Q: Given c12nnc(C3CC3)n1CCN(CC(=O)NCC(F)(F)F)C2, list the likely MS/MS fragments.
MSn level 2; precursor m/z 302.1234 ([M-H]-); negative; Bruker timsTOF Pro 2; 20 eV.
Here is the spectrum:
302.124 100 C12H15F3N5O-
181.059 64 C6H8F3N2O-
161.054 23 C6H7F2N2O-
282.117 15 C12H14F2N5O-
203.094 10 C10H11N4O-
177.114 8 C9H13N4-
122.072 3 C6H8N3-
242.105 3 C12H12N5O-
141.047 2 C6H6FN2O-
239.111 2
262.111 2 C12H13FN5O-
CCS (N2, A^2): 170.3
